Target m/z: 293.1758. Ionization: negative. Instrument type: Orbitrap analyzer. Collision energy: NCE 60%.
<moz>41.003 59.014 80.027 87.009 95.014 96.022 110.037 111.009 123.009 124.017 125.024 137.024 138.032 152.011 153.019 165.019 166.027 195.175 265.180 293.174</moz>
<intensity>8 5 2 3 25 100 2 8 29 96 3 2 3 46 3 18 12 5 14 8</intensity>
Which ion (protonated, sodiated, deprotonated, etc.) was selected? [M-H]-. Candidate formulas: C17H26O4 (-0.1 ppm), C12H27ClN4O2 (+2.8 ppm), C8H20F2N10 (-3.3 ppm), C18H27FS (+4.5 ppm); 9 CHNOPSFCl formulas within 5 ppm. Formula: C17H26O4. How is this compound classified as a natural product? Polyketides / Aromatic polyketides. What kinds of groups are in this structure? ketone; long alkyl chain. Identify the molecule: Embelin. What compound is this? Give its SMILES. C(CCCCC)CCCCCC1=C(O)C(=O)C=C(O)C1=O. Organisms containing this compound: Embelia ribes, Ardisia paniculata and 9 more.
